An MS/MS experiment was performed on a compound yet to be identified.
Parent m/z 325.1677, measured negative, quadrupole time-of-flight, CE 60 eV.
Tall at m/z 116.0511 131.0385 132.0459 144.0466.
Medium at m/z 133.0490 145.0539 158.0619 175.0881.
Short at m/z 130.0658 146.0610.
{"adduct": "[M-H]-", "formula": "C18H22N4O2", "smiles": "C(C(=O)NCCN1C(=O)Cc2ccccc21)c1c(C)nn(C)c1C", "name": "N-[2-(2-oxo-2,3-dihydro-1H-indol-1-yl)ethyl]-2-(1,3,5-trimethyl-1H-pyrazol-4-yl)acetamide"}
